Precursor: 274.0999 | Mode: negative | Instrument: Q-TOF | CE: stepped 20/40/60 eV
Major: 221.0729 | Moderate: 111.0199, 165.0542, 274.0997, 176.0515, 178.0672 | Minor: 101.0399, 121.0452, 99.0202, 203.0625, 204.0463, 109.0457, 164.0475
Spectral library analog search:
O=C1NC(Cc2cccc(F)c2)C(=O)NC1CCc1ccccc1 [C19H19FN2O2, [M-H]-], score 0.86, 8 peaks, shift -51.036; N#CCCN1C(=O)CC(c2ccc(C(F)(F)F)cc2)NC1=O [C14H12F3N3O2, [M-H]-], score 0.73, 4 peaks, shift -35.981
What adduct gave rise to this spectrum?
[M-H]-
Candidate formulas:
C14H14FN3O2 (+0.6 ppm), C15H18NO2P (-1.2 ppm), C11H15F2N3O3 (-3.5 ppm), C14H17N3OS (-7.5 ppm); 24 CHNOPSFCl formulas within 10 ppm
Determine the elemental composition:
C14H14FN3O2
Determine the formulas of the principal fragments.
221.0729 C11H10FN2O2-, 165.0542 C7H7N3O2-, 111.0199 C4H3N2O2-
Proposed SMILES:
N#CCCC1NC(=O)C(Cc2cccc(F)c2)NC1=O
